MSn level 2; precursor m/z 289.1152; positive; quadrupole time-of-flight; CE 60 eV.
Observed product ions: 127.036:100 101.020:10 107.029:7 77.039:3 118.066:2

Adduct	[M+H]+
Formula	C16H14F2N2O
Smiles	O=C1NCCc2ccc(NCc3c(F)cccc3F)cc21
